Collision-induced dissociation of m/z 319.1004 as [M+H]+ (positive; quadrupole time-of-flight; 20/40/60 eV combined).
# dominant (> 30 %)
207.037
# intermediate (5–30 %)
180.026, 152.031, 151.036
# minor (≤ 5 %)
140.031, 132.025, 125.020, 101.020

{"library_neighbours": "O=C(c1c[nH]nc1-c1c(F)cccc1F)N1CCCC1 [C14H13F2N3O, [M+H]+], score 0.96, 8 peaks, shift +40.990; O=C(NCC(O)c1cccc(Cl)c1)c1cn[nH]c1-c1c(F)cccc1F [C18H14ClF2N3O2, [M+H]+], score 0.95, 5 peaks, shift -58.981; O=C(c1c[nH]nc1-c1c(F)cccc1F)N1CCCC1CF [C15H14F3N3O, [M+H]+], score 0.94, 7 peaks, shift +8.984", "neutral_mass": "318.0928", "formula": "C15H12F2N4O2", "smiles": "Cc1cc(CNC(=O)c2c[nH]nc2-c2c(F)cccc2F)no1", "name": "3-(2,6-difluorophenyl)-N-[(5-methyl-1,2-oxazol-3-yl)methyl]-1H-pyrazole-4-carboxamide"}
